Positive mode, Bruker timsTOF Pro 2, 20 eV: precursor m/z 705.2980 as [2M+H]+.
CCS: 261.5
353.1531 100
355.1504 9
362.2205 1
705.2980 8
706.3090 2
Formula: C17H24N2O4S
Precursor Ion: C34H49N4O8S2+
Fragments: 353.1531 C17H25N2O4S+
